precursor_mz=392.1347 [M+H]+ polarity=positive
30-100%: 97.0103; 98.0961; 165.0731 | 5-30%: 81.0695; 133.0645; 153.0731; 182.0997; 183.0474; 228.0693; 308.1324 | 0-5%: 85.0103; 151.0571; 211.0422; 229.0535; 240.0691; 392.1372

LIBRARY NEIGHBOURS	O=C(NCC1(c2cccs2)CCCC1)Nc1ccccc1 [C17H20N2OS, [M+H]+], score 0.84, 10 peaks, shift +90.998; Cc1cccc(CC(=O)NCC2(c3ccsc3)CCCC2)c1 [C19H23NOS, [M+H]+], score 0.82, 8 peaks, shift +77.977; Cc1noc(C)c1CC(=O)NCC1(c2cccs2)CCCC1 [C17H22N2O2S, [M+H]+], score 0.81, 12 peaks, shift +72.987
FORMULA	C20H25NO3S2
FRAGMENTS	308.1324 C16H22NO3S+; 183.0474 C9H11O2S+; 182.0997 C10H16NS+; 165.0731 C10H13S+; 153.0731 C9H13S+; 98.0961 C6H12N+; 97.0103 C5H5S+; 81.0695 C6H9+
SMILES	CS(=O)(=O)c1ccc(CCC(=O)NCC2(c3cccs3)CCCC2)cc1
INSTRUMENT	Orbitrap ID-X
COLLISION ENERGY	NCE 30
